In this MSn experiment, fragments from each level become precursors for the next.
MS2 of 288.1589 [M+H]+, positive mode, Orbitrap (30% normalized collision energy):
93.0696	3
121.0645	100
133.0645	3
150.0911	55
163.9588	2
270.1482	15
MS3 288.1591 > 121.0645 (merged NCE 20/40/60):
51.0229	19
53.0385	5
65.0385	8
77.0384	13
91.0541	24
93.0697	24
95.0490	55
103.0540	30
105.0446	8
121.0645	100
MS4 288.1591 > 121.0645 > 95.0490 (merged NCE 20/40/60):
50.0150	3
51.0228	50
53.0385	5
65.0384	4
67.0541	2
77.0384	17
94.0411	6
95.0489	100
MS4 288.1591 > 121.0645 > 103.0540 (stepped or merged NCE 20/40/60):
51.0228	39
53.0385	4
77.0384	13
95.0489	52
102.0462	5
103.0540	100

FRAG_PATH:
C17H22NO3+ -(C9H13NO2)-> C8H9O+ -(C2H2)-> C6H7O+
C17H22NO3+ -(C9H13NO2)-> C8H9O+ -(H2O)-> C8H7+
Question: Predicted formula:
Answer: C17H21NO3
Question: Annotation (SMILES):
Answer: CC(NCCc1ccc(O)cc1)C(O)c1ccc(O)cc1
Question: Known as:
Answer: ritodrine
